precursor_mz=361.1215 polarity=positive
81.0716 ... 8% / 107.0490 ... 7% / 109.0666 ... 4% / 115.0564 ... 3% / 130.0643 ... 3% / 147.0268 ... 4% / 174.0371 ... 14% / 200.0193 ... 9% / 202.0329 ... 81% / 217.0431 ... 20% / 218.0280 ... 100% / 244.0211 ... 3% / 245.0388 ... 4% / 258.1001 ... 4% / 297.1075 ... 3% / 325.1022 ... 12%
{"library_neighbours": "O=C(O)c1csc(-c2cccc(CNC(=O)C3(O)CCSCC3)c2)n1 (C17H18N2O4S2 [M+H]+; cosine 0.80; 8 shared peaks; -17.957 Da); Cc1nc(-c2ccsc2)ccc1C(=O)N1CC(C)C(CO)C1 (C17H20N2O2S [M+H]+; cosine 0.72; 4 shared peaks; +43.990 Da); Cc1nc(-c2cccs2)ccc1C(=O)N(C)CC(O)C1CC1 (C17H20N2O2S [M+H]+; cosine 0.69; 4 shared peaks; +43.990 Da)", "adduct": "[M+H]+", "formula": "C18H20N2O4S", "fragments": "325.1022 C18H17N2O2S+, 218.0280 C11H8NO2S+, 217.0431 C11H9N2OS+, 202.0329 C11H8NOS+, 200.0193 C11H6NOS+, 174.0371 C10H8NS+, 107.0490 C7H7O+, 81.0716 C6H9+", "smiles": "O=C(O)c1csc(-c2cccc(CNC(=O)C3(O)CCCCC3)c2)n1", "instrument": "Bruker timsTOF Pro 2", "collision_energy": "40 eV", "ccs": "184.1"}
